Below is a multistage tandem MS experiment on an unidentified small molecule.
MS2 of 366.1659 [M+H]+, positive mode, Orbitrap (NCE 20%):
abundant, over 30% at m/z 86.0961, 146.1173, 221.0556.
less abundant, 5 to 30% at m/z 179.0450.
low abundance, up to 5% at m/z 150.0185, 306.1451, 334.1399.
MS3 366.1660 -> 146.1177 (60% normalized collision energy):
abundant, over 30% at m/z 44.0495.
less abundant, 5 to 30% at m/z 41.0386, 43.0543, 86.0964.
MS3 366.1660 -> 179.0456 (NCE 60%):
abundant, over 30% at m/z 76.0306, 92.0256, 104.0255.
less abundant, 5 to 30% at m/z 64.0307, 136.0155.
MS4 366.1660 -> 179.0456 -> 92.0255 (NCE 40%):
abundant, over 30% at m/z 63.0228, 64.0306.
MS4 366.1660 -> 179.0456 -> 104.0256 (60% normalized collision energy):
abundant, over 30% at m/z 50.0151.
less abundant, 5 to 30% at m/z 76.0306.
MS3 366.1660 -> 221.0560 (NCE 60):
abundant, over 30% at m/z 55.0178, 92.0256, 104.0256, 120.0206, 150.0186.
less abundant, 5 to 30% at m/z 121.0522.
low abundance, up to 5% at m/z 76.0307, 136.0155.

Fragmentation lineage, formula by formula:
C17H24N3O6+ -(C10H8N2O4)-> C7H16NO2+
C17H24N3O6+ -(C9H17NO3)-> C8H7N2O3+ -(C2H3N2O2)-> C6H4O+
C17H24N3O6+ -(C9H17NO3)-> C8H7N2O3+ -(CH3N2O2)-> C7H4O+
C17H24N3O6+ -(C7H15NO2)-> C10H9N2O4+
Write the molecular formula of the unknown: C17H23N3O6
What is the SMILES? COC(=O)C(CC(C)C)NC(=O)CCNC(=O)c1ccc([N+](=O)[O-])cc1
